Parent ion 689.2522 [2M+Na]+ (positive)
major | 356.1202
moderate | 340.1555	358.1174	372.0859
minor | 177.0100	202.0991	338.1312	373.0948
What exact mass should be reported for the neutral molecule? 333.1311
Which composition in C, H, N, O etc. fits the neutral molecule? C17H20FN3OS
Which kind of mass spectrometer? Bruker timsTOF Pro 2
Collision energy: 40 eV
Collision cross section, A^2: 251.5
